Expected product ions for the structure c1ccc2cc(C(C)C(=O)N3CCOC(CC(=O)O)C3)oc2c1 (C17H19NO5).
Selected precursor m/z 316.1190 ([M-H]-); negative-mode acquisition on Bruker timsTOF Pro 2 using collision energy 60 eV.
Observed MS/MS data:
Ion m/z	RA
106.0423	0.18
107.0496	0.21
136.0791	0.45
143.0496	0.60
145.0647	0.37
183.0818	1.00
Ion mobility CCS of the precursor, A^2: 188.6
